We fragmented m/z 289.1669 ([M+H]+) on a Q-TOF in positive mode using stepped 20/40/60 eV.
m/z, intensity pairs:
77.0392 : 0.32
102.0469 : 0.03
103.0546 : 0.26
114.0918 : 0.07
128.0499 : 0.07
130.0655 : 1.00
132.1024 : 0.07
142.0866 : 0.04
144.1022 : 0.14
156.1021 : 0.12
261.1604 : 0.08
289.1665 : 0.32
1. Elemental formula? C15H20N4O2
2. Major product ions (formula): 144.1022 C7H14NO2+, 114.0918 C6H12NO+, 77.0392 C6H5+
3. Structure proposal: CC1(CO)COCCN1Cc1cn(-c2ccccc2)nn1
